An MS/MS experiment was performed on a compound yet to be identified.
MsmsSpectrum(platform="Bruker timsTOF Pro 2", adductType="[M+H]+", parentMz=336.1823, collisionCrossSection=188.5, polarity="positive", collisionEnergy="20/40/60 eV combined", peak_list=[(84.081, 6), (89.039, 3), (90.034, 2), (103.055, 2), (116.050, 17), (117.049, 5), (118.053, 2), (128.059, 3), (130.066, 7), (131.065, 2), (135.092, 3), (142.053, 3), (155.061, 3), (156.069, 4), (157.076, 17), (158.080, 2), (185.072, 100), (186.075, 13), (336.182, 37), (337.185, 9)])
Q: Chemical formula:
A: C19H21N5O
Q: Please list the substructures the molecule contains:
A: amide, benzene ring, piperidine, imidazole, pyrazole
Q: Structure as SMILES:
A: Cc1ccnn1-c1ccc(C(=O)N2CCCCC2c2ncc[nH]2)cc1
Q: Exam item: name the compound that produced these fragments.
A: 2-(1H-imidazol-2-yl)-1-[4-(5-methyl-1H-pyrazol-1-yl)benzoyl]piperidine
